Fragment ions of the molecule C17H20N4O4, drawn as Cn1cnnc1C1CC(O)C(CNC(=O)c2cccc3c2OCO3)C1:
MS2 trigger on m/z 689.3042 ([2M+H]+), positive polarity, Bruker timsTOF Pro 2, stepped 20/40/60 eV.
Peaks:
abundant (over 30%) | 345.1561
less abundant (5 to 30%) | 327.1456 / 162.1027 / 149.0244
Collision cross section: 242.3
